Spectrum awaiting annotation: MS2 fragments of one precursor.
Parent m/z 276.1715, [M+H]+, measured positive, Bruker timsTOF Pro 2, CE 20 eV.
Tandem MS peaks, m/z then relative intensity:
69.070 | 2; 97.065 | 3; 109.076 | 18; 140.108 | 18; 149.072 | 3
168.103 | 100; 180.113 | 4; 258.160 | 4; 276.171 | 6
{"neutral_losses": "H2O (water) to 258.160", "formula": "C15H21N3O2", "name": "2-(1-cyclopentyl-N-methylformamido)-N-(4-methylpyridin-2-yl)acetamide", "smiles": "Cc1ccnc(NC(=O)CN(C)C(=O)C2CCCC2)c1"}
